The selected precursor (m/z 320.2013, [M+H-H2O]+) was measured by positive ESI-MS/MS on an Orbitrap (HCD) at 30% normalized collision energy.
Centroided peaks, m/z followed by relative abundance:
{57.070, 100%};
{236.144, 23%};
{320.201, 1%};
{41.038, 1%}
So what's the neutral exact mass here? 337.2042
Give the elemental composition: C22H27NO2
Peak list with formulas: 236.144 C17H18N+, 57.070 C4H9+
What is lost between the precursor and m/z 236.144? C5H8O
Enter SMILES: CC(C)(C)C(=O)N1CCCC1C(O)(c1ccccc1)c1ccccc1
